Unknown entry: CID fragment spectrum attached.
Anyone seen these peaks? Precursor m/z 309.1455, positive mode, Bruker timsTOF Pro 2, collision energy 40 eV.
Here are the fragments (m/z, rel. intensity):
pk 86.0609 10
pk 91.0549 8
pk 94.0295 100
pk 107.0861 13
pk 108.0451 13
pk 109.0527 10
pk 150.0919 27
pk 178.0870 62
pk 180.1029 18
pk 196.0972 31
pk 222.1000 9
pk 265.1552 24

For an [M+H]+ ion, the uncharged species has mass 309.1455 - 1.0073 = 308.1382 Da.
34 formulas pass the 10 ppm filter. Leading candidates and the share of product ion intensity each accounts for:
C15H20N2O5 +3.3 ppm, 100%
C13H17FN6O2 -4.8 ppm, 93%
C9H21N6O4P +6.6 ppm, 97%
Assigned: C15H20N2O5; ppm error +3.3; rings + double bonds 7.
Peak-by-peak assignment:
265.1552 C14H21N2O3+, loss of carbon dioxide (CO2)
222.1000 C11H14N2O3+, loss of C4H7O2
180.1029 C10H14NO2+, loss of C5H7NO3
178.0870 C10H12NO2+, loss of C5H9NO3
150.0919 C9H12NO+, loss of C6H9NO4
109.0527 C6H7NO+, loss of C9H14NO4
108.0451 C6H6NO+, loss of C9H15NO4
94.0295 C5H4NO+, loss of C10H17NO4
86.0609 C4H8NO+, loss of C11H13NO4
Confirmed: CC(C)Cc1cc(C(=O)N2CCOCC2C(=O)O)cc(O)n1 (C15H20N2O5).
